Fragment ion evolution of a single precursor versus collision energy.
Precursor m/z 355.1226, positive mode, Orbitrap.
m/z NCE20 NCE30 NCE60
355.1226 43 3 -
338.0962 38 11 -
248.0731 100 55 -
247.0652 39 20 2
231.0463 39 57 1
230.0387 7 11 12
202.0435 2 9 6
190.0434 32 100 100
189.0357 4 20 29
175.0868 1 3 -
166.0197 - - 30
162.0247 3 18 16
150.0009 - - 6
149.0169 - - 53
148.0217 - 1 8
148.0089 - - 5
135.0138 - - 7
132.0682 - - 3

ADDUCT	[M+H]+
FRAGMENTS	338.0962 C18H16N3O2S+, 247.0652 C11H11N4OS+, 230.0387 C11H8N3OS+, 190.0434 C9H8N3S+
FORMULA	C18H18N4O2S
NAME	A2ti-2
SMILES	Cc1ccccc1OCc1nnc(SCC(N)=O)n1-c1ccccc1
